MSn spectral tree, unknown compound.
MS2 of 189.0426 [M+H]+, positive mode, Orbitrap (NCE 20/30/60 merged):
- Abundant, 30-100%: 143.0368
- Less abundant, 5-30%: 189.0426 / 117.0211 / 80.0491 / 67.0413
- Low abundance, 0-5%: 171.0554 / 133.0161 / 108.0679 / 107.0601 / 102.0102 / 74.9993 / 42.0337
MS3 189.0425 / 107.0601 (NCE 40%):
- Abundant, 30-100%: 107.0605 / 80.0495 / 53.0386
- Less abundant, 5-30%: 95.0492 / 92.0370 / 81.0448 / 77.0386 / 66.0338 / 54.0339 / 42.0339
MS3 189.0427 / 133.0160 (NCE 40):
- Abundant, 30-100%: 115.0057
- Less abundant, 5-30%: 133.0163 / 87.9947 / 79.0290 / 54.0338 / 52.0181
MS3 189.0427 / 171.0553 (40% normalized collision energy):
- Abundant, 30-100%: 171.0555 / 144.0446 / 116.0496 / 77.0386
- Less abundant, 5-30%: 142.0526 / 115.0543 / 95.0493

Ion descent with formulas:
C7H10ClN2O2+, minus CH3ClO2 gives C6H7N2+
C7H10ClN2O2+, minus C3H4O gives C4H6ClN2O+
1. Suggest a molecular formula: C7H9ClN2O2
2. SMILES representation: OC(=O)C(C)n1ncc(Cl)c1C
